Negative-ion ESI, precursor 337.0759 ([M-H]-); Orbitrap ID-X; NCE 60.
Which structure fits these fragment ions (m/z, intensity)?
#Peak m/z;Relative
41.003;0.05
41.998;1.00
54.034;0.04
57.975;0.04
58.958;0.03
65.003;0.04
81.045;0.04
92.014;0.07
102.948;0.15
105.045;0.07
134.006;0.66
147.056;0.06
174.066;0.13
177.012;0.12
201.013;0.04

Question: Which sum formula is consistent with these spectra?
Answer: C17H14N4O2S
Question: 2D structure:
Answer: C(NC(=O)c1ccc2ncsc2c1)c1ccc(-c2ccnn2C)o1
